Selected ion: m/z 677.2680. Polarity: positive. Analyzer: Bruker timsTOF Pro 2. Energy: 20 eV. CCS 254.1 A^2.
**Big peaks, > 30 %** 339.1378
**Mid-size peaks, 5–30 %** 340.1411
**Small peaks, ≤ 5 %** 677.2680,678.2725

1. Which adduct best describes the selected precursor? [2M+H]+
2. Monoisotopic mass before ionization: 338.1300
3. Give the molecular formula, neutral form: C16H22N2O4S
